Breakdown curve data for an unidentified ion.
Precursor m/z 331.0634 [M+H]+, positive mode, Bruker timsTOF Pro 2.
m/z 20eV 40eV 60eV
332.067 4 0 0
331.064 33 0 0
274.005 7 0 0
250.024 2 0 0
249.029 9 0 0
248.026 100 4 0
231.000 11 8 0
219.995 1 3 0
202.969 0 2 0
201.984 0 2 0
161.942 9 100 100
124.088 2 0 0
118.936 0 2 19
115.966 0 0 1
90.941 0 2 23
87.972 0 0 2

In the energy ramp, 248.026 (C8H11ClN3O2S+) starts as the base peak and 161.942 (C4HClNO2S+) ends as it.
1. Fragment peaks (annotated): 248.026 C8H11ClN3O2S+, 231.000 C8H8ClN2O2S+, 161.942 C4HClNO2S+, 118.936 C3ClOS+
2. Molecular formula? C12H15ClN4O3S
3. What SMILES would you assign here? c1(O)nsc(C(=O)N2CCC(NC(=O)NC3CC3)C2)c1Cl
4. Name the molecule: 1-[1-(4-chloro-3-hydroxy-1,2-thiazole-5-carbonyl)pyrrolidin-3-yl]-3-cyclopropylurea
